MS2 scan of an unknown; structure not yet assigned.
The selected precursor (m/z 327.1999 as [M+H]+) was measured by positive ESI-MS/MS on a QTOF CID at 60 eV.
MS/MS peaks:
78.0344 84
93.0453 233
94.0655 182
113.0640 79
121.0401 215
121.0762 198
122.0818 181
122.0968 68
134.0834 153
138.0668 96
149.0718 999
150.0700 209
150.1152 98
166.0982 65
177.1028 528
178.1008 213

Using [M+H]+, the arithmetic 327.1999 - 1.0073 gives 326.1926 Da for M.
Accurate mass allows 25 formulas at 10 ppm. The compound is C16H24F2N4O (+2.5 ppm, 6 rings plus double bonds).
My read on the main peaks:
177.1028 C10H13N2O+, loss of C6H12F2N2
150.1152 C9H14N2+, loss of C7H11F2N2O
149.0718 C8H9N2O+, loss of C8H16F2N2
134.0834 C8H10N2+, loss of C8H15F2N2O
121.0762 C7H9N2+, loss of C9H16F2N2O
121.0401 C6H5N2O+, loss of C10H20F2N2
94.0655 C6H8N+, loss of C10H17F2N3O
Putative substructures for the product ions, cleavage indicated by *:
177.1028 *C(=O)c1ccc(N(CC)CC)nc1
150.1152 *c1ccc(N(CC)CC)nc1
121.0401 *NC(=O)c1ccc(*)nc1
Correct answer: CCN(CC)c1ccc(C(=O)NCC2CCNCC2(F)F)cn1 with formula C16H24F2N4O
